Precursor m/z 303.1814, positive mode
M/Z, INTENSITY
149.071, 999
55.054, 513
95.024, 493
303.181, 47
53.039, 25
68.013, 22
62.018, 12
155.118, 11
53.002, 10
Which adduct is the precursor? [M+H]+
Which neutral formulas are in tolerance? C16H22N4O2 (-0.5 ppm), C16H30OS2 (+1.0 ppm), C8H24ClFN8O (-1.5 ppm), C13H26ClF3N2 (+1.5 ppm), C13H23FN4O3 (-4.3 ppm); 11 CHNOPSFCl formulas within 5 ppm
Elemental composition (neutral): C16H22N4O2
Precursor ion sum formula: C16H23N4O2+
Fragment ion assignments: 149.071 C8H9N2O+, 95.024 C4H3N2O+, 55.054 C4H7+
From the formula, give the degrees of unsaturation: 8
Functional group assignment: amide; lactam; piperidine; pyrazole
Predicted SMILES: CN1CC2C(CCCN2C(=O)c2cnn(C3CCC3)c2)C1=O
MS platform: Orbitrap ID-X, MSn scans merged into one pseudo-MS2
Energy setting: stepped or merged NCE 20/30/40/60
